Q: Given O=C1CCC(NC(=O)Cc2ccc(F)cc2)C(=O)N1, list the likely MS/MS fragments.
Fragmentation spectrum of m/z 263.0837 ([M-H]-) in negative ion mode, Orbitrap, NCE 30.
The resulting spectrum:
109.040	11
127.051	100
135.024	20
